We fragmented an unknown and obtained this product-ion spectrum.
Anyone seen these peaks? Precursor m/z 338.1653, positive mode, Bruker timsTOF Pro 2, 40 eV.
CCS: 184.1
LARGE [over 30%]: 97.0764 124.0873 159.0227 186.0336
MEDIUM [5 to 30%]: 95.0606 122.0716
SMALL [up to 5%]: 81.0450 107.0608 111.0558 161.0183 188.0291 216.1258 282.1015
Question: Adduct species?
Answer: [M+H]+
Question: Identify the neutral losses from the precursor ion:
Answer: C4H8 (butene) to 282.1015
Question: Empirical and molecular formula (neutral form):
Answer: C15H23N5O2S
Question: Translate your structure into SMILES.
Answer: c1(C)nn(C(C)(C)C)c(C)c1S(=O)(=O)Nc1nc(C)cc(C)n1
